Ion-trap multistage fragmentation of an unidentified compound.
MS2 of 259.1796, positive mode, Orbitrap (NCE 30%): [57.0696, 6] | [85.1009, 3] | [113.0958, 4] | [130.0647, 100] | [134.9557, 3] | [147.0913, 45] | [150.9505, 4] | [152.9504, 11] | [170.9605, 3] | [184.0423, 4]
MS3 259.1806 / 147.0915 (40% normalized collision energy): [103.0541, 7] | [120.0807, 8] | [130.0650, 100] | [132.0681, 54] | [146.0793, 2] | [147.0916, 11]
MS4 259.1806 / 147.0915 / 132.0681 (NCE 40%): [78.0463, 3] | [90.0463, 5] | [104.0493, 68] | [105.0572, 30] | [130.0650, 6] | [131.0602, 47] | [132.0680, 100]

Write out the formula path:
C16H23N2O+, minus C7H12O gives C9H11N2+, minus CH3 gives C8H8N2+
- Give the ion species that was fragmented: [M+H]+
- Which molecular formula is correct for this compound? C16H22N2O
- Tentative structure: Cc1[nH]c2ccccc2c1NC(=O)CCC(C)(C)C
